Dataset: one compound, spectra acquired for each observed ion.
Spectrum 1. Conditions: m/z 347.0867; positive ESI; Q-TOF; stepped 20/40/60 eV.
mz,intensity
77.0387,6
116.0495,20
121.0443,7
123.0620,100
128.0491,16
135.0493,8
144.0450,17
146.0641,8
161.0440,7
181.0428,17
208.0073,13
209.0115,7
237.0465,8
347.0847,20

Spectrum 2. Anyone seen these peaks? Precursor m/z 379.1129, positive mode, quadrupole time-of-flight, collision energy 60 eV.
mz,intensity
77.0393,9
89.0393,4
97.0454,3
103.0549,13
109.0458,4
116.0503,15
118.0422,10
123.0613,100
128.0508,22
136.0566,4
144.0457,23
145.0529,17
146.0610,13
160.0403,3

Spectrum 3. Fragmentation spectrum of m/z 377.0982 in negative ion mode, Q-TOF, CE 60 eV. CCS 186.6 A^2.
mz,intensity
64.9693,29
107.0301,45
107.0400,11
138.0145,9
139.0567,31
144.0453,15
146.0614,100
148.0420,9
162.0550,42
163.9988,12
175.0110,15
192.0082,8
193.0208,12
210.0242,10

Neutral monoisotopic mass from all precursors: 378.1056 from 347.0867 as [M+H-CH3OH]+, 378.1056 from 379.1129 as [M+H]+, 378.1055 from 377.0982 as [M-H]-.
Question: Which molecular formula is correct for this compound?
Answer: C18H19FN2O4S
Question: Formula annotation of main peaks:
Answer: from the [M-H]- precursor, 146.0614 C9H8NO-, 144.0453 C9H6NO-, 139.0567 C8H8FO-, 107.0301 C7H4F-, 64.9693 HO2S-
Question: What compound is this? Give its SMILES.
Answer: COCc1cc(CNS(=O)(=O)c2ccc3c(c2)C(=O)NCC3)ccc1F
Question: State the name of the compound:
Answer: N-{[4-fluoro-3-(methoxymethyl)phenyl]methyl}-1-oxo-1,2,3,4-tetrahydroisoquinoline-7-sulfonamide
